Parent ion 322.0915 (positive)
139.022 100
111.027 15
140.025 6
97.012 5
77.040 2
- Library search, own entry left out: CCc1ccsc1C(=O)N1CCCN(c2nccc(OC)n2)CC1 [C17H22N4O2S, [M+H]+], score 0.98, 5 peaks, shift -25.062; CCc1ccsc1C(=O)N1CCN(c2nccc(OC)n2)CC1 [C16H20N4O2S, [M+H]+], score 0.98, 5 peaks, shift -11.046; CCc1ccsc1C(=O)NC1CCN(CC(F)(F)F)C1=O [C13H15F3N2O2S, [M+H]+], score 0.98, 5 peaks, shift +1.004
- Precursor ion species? [M+H]+
- Which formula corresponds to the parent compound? C16H16FNO3S
- Write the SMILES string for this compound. CCc1ccsc1C(=O)NCC(C(=O)O)c1ccc(F)cc1
- Instrument: Bruker timsTOF Pro 2
- CE: 40 eV
- CCS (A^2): 170.1
